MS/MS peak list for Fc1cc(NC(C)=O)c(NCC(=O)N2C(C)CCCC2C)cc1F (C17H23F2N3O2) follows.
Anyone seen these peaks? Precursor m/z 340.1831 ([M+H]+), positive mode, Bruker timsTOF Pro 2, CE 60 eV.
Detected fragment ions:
83.030 10
110.041 34
112.113 19
128.032 10
130.047 100
157.058 63
167.042 8
181.057 16
CCS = 179.6
